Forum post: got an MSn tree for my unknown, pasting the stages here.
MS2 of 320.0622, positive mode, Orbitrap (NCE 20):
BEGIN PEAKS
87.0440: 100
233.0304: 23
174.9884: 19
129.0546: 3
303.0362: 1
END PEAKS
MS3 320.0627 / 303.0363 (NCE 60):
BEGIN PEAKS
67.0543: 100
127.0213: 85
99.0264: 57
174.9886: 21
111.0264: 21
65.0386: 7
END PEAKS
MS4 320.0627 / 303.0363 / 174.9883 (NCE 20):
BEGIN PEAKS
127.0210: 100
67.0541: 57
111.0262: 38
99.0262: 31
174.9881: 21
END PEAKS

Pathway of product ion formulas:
C12H18NO5S2+, minus H3N gives C12H15O5S2+, minus C6H8O3 gives C6H7O2S2+
By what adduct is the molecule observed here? [M+H]+. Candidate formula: C12H17NO5S2. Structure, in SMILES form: Cc1cc(S(=O)(=O)NC(=O)CC2OCCCO2)sc1C.
